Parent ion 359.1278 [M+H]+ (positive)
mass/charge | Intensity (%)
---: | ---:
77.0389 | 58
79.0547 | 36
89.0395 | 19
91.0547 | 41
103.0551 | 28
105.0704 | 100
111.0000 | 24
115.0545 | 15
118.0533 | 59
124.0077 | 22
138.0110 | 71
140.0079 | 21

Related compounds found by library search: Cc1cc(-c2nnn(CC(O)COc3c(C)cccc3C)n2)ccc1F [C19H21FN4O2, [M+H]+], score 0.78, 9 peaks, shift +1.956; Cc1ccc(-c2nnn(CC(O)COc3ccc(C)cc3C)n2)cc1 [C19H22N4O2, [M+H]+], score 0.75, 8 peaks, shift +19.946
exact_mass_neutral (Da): 358.1197
State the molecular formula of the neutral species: C18H19ClN4O2
Which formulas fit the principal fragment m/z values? 105.0704 C8H9+; 91.0547 C7H7+; 77.0389 C6H5+
Precursor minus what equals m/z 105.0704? C10H11ClN4O2
Is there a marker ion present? 77.0389 = phenyl
Which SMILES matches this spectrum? Cc1cccc(C)c1OCC(O)Cn1nnc(-c2cccc(Cl)c2)n1
Instrument: Bruker timsTOF Pro 2
Collision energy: 60 eV
CCS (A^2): 190.8
